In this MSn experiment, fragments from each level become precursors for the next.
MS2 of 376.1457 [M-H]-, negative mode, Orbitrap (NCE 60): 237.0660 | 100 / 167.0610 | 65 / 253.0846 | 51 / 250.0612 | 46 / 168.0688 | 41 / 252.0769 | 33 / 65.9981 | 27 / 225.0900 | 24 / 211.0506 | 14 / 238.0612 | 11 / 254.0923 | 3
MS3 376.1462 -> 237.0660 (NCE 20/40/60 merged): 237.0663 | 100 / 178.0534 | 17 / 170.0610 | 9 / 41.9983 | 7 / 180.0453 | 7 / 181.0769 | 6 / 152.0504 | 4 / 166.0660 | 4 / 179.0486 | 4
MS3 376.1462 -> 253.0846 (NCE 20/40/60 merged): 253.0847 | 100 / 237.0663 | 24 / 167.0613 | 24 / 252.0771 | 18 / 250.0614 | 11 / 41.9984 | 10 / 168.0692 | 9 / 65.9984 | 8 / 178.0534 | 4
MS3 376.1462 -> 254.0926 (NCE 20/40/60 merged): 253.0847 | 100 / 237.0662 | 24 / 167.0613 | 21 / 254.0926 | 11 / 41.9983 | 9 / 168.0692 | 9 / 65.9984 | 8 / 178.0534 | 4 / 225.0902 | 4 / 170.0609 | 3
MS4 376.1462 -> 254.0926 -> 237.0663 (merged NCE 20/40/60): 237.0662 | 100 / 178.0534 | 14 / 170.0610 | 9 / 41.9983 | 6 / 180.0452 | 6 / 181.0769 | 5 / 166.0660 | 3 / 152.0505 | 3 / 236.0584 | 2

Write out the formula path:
C22H19FN3O2- -(C8H10FN)-> C14H9N2O2-
C22H19FN3O2- -(C8H8F)-> C14H11N3O2-
C22H19FN3O2- -(C8H7F)-> C14H12N3O2- -(H3N)-> C14H9N2O2-
Formula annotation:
C22H20FN3O2
Structural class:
Carboxylic acids and derivatives / Amino acids, peptides, and analogues
Name:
IM-12
Resolved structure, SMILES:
Cc1[nH]c2ccccc2c1C1=C(NCCc2ccc(F)cc2)C(=O)N(C)C1=O
